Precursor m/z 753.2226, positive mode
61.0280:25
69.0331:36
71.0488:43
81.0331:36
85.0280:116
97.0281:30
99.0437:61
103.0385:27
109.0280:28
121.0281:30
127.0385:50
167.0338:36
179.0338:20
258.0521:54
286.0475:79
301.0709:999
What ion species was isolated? [M+H]+
What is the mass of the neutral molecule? 752.2164
Composition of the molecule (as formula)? C34H40O19
For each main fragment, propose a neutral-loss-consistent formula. 301.0709 C16H13O6+, 286.0475 C15H10O6+, 258.0521 C14H10O5+, 99.0437 C5H7O2+, 85.0280 C4H5O2+
In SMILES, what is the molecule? c12c(O)cc(OC)cc1oc(-c1ccc(O)cc1)c(OC1OC(COC(=O)CC(C)(O)CC(=O)O)C(OC3OC(C)C(O)C(O)C3O)C(O)C1O)c2=O
Instrument: Orbitrap ID-X
Energy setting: NCE 60%
